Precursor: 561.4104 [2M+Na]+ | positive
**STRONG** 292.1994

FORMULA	C14H27N3O2
FRAGMENTS	292.1994 C14H27N3NaO2+
RDBE	3
INSTRUMENT	Bruker timsTOF Pro 2
COLLISION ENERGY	40 eV
CCS	256.1
